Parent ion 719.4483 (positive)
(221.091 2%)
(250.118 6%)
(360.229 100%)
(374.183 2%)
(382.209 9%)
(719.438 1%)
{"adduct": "[2M+H]+", "neutral_mass": "359.2209", "formula": "C20H29N3O3", "rdbe": "8", "smiles": "C12CCCCCCC1CN2C(=O)NCc1cccc(NC(=O)COC)c1", "instrument": "Bruker timsTOF Pro 2", "collision_energy": "20 eV", "ccs": "269.4"}
